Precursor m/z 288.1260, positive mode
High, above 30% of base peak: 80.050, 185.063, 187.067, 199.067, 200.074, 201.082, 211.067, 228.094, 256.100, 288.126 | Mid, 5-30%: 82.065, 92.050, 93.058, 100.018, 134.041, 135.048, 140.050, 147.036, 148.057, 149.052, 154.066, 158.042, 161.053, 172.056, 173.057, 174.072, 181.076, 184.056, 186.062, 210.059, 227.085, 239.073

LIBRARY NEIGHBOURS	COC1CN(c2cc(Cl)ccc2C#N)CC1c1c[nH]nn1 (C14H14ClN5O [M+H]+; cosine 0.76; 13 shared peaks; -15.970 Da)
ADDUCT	[M+H]+
CANDIDATE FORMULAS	C14H14FN5O (+1.7 ppm), C10H19F2NO6 (+2.4 ppm), C8H19ClFN5O3 (+9.3 ppm); 27 CHNOPSFCl formulas within 10 ppm
FORMULA	C14H14FN5O
SMILES	COC1CN(c2cccc(F)c2C#N)CC1c1c[nH]nn1
INSTRUMENT	Bruker timsTOF Pro 2
COLLISION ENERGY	20/40/60 eV combined
CCS	161.1
